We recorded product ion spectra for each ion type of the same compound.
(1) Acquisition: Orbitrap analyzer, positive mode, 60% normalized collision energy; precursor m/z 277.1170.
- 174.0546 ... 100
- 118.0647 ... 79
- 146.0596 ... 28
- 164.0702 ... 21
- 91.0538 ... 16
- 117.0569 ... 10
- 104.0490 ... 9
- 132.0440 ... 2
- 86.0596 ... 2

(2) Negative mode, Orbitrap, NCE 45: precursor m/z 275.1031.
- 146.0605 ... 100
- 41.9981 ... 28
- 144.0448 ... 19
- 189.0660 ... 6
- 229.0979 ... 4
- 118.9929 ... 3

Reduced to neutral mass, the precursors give 276.1097 from 277.1170 as [M+H]+; 276.1104 from 275.1031 as [M-H]-.
formula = C14H16N2O4
fragments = from the [M-H]- precursor, 229.0979 C13H13N2O2-; 189.0660 C10H9N2O2-; 146.0605 C9H8NO-; 144.0448 C9H6NO-; 41.9981 CNO-
smiles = O=C(O)CCCNC(=O)c1ccc2c(c1)CCC(=O)N2
